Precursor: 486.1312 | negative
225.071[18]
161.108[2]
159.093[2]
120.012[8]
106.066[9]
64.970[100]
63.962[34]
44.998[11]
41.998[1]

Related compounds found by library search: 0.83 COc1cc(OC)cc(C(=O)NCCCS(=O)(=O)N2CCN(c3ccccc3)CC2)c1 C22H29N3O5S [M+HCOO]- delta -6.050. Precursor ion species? [M+HCOO]-. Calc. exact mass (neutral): 441.1334. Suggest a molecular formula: C20H22F3N3O3S. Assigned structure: O=C(NCCS(=O)(=O)N1CCN(c2ccccc2)CC1)c1ccccc1C(F)(F)F. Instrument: Orbitrap ID-X. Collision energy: 60% (normalized).
